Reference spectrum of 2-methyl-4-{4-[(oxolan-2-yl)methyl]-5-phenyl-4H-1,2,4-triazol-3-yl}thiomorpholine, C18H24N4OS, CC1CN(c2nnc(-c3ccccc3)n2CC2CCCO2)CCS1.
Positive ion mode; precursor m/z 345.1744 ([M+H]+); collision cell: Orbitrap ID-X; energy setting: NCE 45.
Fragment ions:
43.018 100 C2H3O+
57.070 32 C4H9+
67.054 58 C5H7+
85.064 58 C5H9O+
137.070 9 C7H9N2O+
173.082 16 C9H9N4+
201.113 33 C11H13N4+
219.070 14 C10H11N4S+
261.117 33 C13H17N4S+
